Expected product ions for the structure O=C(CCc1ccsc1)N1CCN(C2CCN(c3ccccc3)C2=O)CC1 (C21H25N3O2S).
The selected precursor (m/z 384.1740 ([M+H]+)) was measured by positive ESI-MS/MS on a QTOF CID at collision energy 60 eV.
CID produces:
70.0657 6
77.0391 11
79.0548 4
84.0687 10
84.0814 12
85.0776 5
97.0110 82
98.0605 4
104.0498 4
106.0655 100
111.0266 23
113.1077 80
125.1076 6
132.0812 6
160.0763 7
173.1079 9
